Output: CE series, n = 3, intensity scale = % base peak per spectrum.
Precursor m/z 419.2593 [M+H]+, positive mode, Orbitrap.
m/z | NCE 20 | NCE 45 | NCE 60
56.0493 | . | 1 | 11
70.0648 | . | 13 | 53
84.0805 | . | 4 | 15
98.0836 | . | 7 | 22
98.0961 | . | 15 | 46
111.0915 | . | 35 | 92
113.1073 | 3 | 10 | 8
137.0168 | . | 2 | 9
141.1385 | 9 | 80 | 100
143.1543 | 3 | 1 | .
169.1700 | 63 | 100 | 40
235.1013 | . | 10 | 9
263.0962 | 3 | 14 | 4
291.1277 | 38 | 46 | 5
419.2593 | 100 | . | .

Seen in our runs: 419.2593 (C21H35N6OS+) tops the low-energy scan, 141.1385 (C8H17N2+) tops the high-energy scan.
Question: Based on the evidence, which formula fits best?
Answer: C21H34N6OS
Question: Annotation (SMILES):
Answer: CC(C)N1CCN(CCCN2CCN(Cc3nc(-c4cccs4)no3)CC2)CC1
